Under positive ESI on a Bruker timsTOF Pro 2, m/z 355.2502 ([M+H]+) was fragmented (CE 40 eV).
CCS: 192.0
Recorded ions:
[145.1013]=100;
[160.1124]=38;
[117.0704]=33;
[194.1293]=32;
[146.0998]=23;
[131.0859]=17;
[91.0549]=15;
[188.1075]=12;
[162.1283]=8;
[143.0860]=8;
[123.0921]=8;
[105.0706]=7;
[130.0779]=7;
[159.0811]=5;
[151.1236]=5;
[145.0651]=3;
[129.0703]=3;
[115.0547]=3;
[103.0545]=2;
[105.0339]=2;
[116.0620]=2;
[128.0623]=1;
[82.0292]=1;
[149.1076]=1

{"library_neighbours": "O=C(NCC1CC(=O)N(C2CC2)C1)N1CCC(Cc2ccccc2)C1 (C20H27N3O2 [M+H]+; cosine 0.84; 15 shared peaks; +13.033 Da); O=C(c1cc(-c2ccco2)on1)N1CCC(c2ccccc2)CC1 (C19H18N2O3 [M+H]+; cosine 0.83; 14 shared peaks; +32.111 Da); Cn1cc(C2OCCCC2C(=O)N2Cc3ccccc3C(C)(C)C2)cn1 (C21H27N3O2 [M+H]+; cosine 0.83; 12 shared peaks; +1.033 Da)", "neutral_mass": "354.2420", "formula": "C21H30N4O", "diagnostic_ions": "91.0549 = benzyl/tropylium", "smiles": "Cc1nn(C)c(C)c1CCCNC(=O)N1CCC(c2ccccc2)C1C"}
